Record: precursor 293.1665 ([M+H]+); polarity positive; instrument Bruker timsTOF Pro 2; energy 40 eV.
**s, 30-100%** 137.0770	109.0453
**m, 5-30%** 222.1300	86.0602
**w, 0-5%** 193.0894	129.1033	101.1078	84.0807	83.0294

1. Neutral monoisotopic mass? 292.1587
2. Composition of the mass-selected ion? C16H22FN2O2+
3. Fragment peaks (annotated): 222.1300 C13H17FNO+; 137.0770 C9H10F+; 109.0453 C7H6F+
4. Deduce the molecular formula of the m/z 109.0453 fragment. C7H6F+
5. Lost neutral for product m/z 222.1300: C3H5NO
6. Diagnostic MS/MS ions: 109.0453 = fluorobenzyl
7. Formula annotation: C16H21FN2O2
8. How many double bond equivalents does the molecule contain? 7
9. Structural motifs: amide; lactam; benzene ring; aryl fluoride
10. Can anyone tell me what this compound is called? 4-[2-(4-fluorophenyl)butanoyl]-3-methyl-1,4-diazepan-2-one
11. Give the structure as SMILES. CCC(C(=O)N1CCCNC(=O)C1C)c1ccc(F)cc1
